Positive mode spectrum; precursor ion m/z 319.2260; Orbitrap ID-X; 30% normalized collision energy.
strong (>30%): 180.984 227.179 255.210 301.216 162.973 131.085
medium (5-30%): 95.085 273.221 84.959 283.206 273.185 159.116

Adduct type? [M+H]+
State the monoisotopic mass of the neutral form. 318.2195
Ion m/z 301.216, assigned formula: C20H29O2+
Detected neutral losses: H2O (water) to 301.216; H4O2 (two waters) to 283.206; CH2O2 (formic acid (or H2O + CO)) to 273.221
Q: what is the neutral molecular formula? C20H30O3
Groups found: lactone, alcohol
Assigned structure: CC1(O)CC23CCC4C5(C)CCCC4(COC5=O)C2CCC1C3
Give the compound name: Tripterifordin
